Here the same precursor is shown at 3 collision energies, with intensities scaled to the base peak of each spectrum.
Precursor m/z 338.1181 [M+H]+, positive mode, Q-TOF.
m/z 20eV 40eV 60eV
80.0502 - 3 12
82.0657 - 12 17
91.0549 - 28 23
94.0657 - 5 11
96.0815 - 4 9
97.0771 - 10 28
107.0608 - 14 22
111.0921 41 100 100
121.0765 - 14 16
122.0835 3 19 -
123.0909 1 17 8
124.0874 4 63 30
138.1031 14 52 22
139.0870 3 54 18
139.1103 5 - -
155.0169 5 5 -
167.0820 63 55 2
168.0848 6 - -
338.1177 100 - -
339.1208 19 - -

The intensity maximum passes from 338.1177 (C15H20N3O4S+) at low energy to 111.0921 (C6H11N2+) at high energy.
{"fragments": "167.0820 C8H11N2O2+, 139.0870 C7H11N2O+, 138.1031 C7H12N3+, 124.0874 C6H10N3+, 123.0909 C7H11N2+, 122.0835 C7H10N2+, 121.0765 C7H9N2+, 111.0921 C6H11N2+", "formula": "C15H19N3O4S", "smiles": "Cc1ccc(S(=O)(=O)NC(C(=O)O)c2c(C)nn(C)c2C)cc1"}
